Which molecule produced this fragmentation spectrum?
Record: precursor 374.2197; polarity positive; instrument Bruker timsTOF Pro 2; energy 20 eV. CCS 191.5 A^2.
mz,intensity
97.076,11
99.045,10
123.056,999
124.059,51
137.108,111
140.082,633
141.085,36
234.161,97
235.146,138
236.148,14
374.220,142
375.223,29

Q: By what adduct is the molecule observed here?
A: [M+H]+
Q: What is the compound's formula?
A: C19H27N5O3
Q: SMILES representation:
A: Cc1c(C(=O)NC2(c3noc(C4CCOC4)n3)CCCCCC2)cnn1C
